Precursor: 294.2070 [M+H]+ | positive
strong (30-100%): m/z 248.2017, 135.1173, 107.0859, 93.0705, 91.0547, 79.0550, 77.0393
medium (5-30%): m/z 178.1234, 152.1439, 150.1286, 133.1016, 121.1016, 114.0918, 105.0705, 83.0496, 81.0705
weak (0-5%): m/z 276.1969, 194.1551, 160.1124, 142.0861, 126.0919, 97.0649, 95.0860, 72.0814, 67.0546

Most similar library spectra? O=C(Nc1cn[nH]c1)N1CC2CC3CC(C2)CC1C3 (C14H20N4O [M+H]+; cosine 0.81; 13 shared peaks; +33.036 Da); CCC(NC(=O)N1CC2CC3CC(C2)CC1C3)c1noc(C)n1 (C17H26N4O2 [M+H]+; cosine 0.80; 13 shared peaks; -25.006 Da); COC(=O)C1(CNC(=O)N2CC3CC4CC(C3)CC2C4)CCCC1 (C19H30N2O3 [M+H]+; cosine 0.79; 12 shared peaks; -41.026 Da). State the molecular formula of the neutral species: C17H27NO3. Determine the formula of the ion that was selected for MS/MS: C17H28NO3+. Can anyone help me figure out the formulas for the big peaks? 248.2017 C16H26NO+; 178.1234 C11H16NO+; 135.1173 C10H15+; 114.0918 C6H12NO+; 107.0859 C8H11+; 93.0705 C7H9+; 79.0550 C6H7+; 77.0393 C6H5+. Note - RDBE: 5. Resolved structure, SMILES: CC(C)(CC(=O)O)CC(=O)N1CC2CC3CC(C2)CC1C3. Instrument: Bruker timsTOF Pro 2. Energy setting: 60 eV. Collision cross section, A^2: 167.7.
